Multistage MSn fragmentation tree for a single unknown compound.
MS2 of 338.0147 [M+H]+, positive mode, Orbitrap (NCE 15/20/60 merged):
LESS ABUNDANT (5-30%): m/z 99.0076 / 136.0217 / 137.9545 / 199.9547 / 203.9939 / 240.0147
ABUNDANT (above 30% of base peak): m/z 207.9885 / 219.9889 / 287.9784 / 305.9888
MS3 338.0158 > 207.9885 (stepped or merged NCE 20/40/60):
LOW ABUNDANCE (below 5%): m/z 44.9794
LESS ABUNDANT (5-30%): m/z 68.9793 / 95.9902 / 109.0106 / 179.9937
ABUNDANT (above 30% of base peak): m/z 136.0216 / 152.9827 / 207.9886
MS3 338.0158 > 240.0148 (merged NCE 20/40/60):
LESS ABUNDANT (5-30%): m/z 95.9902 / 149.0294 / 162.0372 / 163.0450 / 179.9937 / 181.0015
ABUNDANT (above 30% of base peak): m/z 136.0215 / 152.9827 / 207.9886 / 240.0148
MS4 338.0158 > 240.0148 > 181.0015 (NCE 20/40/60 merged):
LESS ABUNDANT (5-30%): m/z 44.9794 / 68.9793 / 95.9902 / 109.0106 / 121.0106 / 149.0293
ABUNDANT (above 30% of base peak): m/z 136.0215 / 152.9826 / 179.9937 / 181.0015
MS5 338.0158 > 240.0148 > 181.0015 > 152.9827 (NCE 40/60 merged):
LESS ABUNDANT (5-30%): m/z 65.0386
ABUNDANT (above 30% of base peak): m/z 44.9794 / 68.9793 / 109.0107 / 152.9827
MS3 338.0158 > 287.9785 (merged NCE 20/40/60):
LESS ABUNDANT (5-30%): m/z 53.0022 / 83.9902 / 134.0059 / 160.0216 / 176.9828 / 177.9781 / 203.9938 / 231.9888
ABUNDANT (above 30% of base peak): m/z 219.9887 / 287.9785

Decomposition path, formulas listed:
C14H12NO5S2+ -(C5H6O4)-> C9H6NOS2+
C14H12NO5S2+ -(C4H2O3)-> C10H10NO2S2+ -(C2H3O2)-> C8H7NS2+ -(CH2N)-> C7H5S2+
C14H12NO5S2+ -(CH6O2)-> C13H6NO3S2+
Give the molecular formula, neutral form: C14H11NO5S2. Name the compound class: Organoheterocyclic compounds > Bi- and oligothiophenes. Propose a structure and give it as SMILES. COC(=O)c1sc(-c2cccs2)cc1NC(=O)C=CC(=O)O.
